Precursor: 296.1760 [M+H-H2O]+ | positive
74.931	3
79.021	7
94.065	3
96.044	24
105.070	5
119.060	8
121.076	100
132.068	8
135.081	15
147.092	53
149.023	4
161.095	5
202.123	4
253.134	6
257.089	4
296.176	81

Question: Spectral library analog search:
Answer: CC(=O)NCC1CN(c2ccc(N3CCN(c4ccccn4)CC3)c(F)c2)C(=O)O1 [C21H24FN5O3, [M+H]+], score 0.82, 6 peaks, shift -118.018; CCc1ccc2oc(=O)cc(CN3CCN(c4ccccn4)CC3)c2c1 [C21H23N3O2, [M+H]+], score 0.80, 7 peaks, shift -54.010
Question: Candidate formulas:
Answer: C18H23N3O2 (+0.8 ppm), C12H29Cl2N5 (-2.3 ppm), C15H27ClF3N (+2.8 ppm), C16H28NO3P (-4.4 ppm); 13 CHNOPSFCl formulas within 5 ppm
Question: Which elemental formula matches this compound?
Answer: C18H23N3O2
Question: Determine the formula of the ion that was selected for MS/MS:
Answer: C18H22N3O+
Question: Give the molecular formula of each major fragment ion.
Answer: 253.134 C16H17N2O+, 202.123 C13H16NO+, 147.092 C9H11N2+, 135.081 C9H11O+, 132.068 C8H8N2+, 121.076 C7H9N2+, 119.060 C7H7N2+, 105.070 C8H9+
Question: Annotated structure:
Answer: COc1ccc(C(O)CN2CCN(c3ccccn3)CC2)cc1
Question: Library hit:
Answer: 1-(4-METHOXYPHENYL)-2-[4-(PYRIDIN-2-YL)PIPERAZIN-1-YL]ETHAN-1-OL
Question: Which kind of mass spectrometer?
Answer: Orbitrap ID-X
Question: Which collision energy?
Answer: stepped or merged NCE 20/30/60
